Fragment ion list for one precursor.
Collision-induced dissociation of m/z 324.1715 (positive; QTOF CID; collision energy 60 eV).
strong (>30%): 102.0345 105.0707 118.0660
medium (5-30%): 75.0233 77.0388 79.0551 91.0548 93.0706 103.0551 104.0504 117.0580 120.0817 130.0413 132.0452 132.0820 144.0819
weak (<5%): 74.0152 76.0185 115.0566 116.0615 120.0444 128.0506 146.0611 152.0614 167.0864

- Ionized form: [M+H]+
- Neutral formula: C19H21N3O2
- Elucidated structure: CN(C)Cc1ccccc1CNC(=O)COc1ccc(C#N)cc1
- Name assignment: 2-(4-cyanophenoxy)-N-({2-[(dimethylamino)methyl]phenyl}methyl)acetamide
